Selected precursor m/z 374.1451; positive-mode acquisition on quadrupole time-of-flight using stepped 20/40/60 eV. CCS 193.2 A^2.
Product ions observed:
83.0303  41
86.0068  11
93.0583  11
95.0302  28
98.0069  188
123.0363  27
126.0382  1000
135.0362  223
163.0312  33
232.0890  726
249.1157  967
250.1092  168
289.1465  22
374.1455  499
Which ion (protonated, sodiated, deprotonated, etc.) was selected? [M+H]+. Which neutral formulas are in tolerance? C18H20FN5OS (+1.5 ppm), C16H25FN3O2PS (-2.9 ppm), C15H24FN5OS2 (-7.5 ppm), C23H20ClN3 (+8.7 ppm), C15H21ClF5N3 (+9.1 ppm); 85 CHNOPSFCl formulas within 10 ppm. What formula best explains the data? C18H20FN5OS. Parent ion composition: C18H21FN5OS+. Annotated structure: CCCc1nc(C(=O)NC(CC)c2nccs2)nn1-c1ccccc1F.
